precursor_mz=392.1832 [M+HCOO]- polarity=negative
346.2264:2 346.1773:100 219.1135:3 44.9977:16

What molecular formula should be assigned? C18H25N3O4
Fragment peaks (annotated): 346.1773 C18H24N3O4-
Loss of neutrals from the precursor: CH2O2 (formic acid from the adduct) to 346.1773
What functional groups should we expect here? amide, alcohol, pyridine, piperidine
Any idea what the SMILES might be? NC(=O)C1(O)CCN(C(=O)c2ccnc(OC3CCCCC3)c2)CC1
MS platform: Orbitrap ID-X
Collision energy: 20% (normalized)
